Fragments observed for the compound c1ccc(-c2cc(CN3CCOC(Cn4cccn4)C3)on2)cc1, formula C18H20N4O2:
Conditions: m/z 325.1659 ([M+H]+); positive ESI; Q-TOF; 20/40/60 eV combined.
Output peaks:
325.1669 , 100 C18H21N4O2+ / 180.1137 , 43 C9H14N3O+ / 158.0604 , 17 C10H8NO+ / 130.0654 , 19 C9H8N+ / 125.0713 , 21 C6H9N2O+ / 112.0760 , 46 C6H10NO+ / 107.0607 , 15 C6H7N2+ / 104.0496 , 11 / 81.0445 , 5 C4H5N2+ / 77.0383 , 8 C6H5+
Collision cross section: 177.8
